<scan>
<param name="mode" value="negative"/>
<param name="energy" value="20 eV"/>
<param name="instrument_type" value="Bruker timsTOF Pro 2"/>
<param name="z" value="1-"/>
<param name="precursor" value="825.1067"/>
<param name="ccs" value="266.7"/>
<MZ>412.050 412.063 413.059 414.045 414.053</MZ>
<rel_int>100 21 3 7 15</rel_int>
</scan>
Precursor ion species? [2M-H]-. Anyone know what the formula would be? C18H13Cl2N7O.
